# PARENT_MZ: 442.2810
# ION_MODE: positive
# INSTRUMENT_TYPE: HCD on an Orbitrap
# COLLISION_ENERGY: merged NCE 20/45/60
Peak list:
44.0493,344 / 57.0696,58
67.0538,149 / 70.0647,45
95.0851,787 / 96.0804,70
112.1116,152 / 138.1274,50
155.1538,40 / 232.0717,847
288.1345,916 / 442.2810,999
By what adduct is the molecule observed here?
[M+H]+
Candidate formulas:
C24H35N5O3 (-0.6 ppm), C19H35F4N5O2 (+2.3 ppm), C19H44ClN5S2 (+2.4 ppm), C23H39NO7 (+2.4 ppm), C18H41Cl2N7O (-2.8 ppm); 29 CHNOPSFCl formulas within 5 ppm
Formula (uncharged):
C24H35N5O3
Parent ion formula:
C24H36N5O3+
Notable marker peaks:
70.0647 = pyrrolinium (proline/pyrrolidine immonium), 57.0696 = butyl cation
Best-matching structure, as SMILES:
CC(C)Cn1c(=O)[nH]c(=O)c2c(C(=O)N3CCCC34CCN(C)CC4)cc(C(C)C)nc21
